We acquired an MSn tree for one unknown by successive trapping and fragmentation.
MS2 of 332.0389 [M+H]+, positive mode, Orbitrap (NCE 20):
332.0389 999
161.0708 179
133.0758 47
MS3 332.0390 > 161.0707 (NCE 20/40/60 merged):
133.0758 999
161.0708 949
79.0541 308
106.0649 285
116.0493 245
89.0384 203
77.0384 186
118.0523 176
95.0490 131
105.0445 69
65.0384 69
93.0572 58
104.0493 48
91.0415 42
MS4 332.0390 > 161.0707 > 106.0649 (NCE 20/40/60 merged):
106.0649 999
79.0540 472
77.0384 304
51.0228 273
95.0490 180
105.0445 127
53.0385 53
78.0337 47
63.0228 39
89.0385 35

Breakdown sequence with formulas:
C15H15BrN3O+ -(C6H6BrN)-> C9H9N2O+ -(C2HNO)-> C7H8N+
- Provide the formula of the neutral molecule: C15H14BrN3O
- Structural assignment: O=C(Nc1ccccc1Br)c1ncnc2c1CCCC2
